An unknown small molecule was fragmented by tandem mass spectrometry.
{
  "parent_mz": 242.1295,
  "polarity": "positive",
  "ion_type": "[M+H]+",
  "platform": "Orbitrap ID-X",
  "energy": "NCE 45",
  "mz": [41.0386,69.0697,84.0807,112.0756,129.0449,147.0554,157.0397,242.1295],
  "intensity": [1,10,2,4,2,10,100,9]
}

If [M+H]+ is correct, the neutral compound is 242.1295 - 1.0073 = 241.1222 Da.
Tolerance 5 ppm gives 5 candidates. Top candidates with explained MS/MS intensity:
C6H17ClFN7 +1.8 ppm, 96%
C11H16FN3O2 -1.8 ppm, 13%
C14H15N3O +3.0 ppm, 100%
C12H20NO2P -3.9 ppm, 13%
C13H20ClNO -4.6 ppm, 13%
m/z 112.0756 unexplained by C6H17ClFN7; explained by C14H15N3O as C6H10NO+.
Going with C14H15N3O here - most fragments fit it, +3.0 ppm off, RDBE 9.
Fragment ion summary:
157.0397 C9H5N2O+, loss of piperidine (C5H11N)
112.0756 C6H10NO+, loss of C8H6N2
69.0697 C5H9+, loss of C9H7N3O
Rough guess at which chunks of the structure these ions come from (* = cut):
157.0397 *C(=O)c1ccc2nccnc2c1
112.0756 *C(=O)N1CCCCC1
69.0697 *CCCCC*
Compound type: N-acylpiperidines
Identification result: Ampalex (C14H15N3O) with SMILES O=C(c1ccc2nccnc2c1)N1CCCCC1.
